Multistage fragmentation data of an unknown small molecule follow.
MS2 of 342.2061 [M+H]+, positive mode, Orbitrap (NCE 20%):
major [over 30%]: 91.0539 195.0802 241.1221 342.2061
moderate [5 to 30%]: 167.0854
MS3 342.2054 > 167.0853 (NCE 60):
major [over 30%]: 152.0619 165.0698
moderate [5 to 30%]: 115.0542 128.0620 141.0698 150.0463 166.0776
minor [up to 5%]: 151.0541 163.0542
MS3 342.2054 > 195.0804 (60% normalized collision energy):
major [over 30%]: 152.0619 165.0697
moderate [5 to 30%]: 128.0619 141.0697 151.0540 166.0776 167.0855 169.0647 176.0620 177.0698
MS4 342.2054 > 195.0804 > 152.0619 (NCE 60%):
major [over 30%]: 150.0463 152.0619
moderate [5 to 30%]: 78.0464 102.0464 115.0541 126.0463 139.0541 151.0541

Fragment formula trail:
C21H28NO3+ -(C8H17NO3)-> C13H11+
C21H28NO3+ -(C7H17NO2)-> C14H11O+ -(C2H3O)-> C12H8+
Deduce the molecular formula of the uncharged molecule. C21H27NO3. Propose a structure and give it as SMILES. CCOc1cccc(CNCC2CCCO2)c1OCc1ccccc1.
